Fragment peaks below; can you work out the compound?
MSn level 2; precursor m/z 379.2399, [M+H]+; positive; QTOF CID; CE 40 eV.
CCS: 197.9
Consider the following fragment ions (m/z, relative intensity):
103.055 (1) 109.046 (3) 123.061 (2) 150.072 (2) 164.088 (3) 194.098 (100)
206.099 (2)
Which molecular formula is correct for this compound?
C21H31FN2O3
Name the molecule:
2-(3-fluorophenyl)-N-[2-(2-methylpropyl)oxan-4-yl]-2-(morpholin-4-yl)acetamide
Enter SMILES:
CC(C)CC1CC(NC(=O)C(c2cccc(F)c2)N2CCOCC2)CCO1
